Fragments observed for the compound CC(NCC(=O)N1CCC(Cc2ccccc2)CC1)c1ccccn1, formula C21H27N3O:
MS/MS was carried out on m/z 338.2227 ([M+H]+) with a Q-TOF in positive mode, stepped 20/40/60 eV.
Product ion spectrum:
| m/z | rel. int. |
|---|---|
| 78.0344 | 9 |
| 91.0547 | 2 |
| 106.0655 | 100 |
| 135.0921 | 96 |
| 163.0871 | 30 |
| 176.1439 | 17 |
| 233.1658 | 3 |
| 338.2232 | 24 |
Collision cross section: 190.0
